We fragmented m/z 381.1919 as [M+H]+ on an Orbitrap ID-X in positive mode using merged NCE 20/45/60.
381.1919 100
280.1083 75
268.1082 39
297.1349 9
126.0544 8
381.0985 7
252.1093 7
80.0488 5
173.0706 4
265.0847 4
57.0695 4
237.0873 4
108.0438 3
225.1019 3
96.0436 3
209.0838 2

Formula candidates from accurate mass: C21H24N4O3 (-0.6 ppm), C12H26FN8O3P (-0.9 ppm), C17H28F3N2O2P (+1.5 ppm), C19H29N2O4P (-4.9 ppm); 34 CHNOPSFCl formulas within 5 ppm. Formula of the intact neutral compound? C21H24N4O3. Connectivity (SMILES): COc1ccc(-c2cc3nc4c(c(=O)n3[nH]2)CN(C(=O)CC(C)C)CC4)cc1.
